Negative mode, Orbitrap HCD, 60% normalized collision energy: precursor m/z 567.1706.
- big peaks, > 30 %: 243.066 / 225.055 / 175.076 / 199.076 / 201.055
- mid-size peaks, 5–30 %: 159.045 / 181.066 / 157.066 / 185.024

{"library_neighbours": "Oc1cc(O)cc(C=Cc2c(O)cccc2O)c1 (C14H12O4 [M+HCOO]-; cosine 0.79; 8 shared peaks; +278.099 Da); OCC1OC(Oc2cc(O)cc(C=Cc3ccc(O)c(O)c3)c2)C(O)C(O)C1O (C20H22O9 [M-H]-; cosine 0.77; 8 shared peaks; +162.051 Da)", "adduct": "[M-H]-", "formula": "C26H32O14", "precursor_ion": "C26H31O14-", "np_class": "Shikimates and Phenylpropanoids > Stilbenoids > Monomeric stilbenes", "name": "Mulberroside A", "smiles": "OCC1OC(Oc2cc(O)cc(C=Cc3ccc(OC4OC(CO)C(O)C(O)C4O)cc3O)c2)C(O)C(O)C1O", "main_genus": "Morus"}
